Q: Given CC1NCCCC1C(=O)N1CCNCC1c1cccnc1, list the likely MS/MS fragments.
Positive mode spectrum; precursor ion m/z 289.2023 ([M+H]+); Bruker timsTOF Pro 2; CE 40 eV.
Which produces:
82.066 9 C5H8N+
98.097 100 C6H12N+
106.066 11 C7H8N+
118.066 8 C8H8N+
120.081 10 C8H10N+
121.076 18 C7H9N2+
126.092 55 C7H12NO+
130.066 11 C9H8N+
132.069 15 C8H8N2+
147.092 58 C9H11N2+
164.119 59 C9H14N3+
246.161 46 C14H20N3O+
